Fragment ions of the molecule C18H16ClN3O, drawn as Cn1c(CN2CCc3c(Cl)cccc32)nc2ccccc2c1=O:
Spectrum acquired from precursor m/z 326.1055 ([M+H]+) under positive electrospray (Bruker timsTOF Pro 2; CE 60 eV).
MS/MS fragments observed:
103.0550 ... 7% | 130.0656 ... 100% | 131.0733 ... 51% | 151.0192 ... 8% | 164.0269 ... 3% | 166.0426 ... 48%
CCS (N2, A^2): 176.7
